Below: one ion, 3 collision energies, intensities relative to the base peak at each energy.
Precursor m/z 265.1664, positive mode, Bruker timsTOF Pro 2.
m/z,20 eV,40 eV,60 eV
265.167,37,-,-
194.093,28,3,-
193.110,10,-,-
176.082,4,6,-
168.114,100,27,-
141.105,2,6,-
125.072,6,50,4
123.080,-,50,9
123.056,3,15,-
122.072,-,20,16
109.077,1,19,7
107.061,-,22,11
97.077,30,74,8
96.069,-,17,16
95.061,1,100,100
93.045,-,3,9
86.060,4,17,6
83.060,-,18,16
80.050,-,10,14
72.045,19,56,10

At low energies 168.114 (C8H14N3O+) dominates the spectrum; 95.061 (C5H7N2+) does so at high energies.
Question: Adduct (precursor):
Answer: [M+H]+
Question: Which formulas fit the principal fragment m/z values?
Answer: 194.093 C9H12N3O2+, 168.114 C8H14N3O+, 125.072 C6H9N2O+, 123.056 C6H7N2O+, 122.072 C6H8N3+, 109.077 C6H9N2+, 107.061 C6H7N2+, 97.077 C5H9N2+
Question: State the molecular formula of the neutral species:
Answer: C13H20N4O2
Question: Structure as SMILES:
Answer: C=C(C)CNC(=O)N1CCOC(c2ccnn2C)C1
